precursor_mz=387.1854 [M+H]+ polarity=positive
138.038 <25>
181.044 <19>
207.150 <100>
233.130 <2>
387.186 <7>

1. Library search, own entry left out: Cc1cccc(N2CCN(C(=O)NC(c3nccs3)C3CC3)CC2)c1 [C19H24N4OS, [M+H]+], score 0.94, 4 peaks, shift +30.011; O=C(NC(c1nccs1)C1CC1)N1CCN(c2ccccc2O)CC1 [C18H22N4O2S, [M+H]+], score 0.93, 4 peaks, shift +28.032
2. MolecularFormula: C20H26N4O2S
3. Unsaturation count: 10
4. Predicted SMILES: CCOc1ccccc1N1CCN(C(=O)NC(c2nccs2)C2CC2)CC1
5. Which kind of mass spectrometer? Bruker timsTOF Pro 2
6. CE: 20 eV
7. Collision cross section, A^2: 193.7
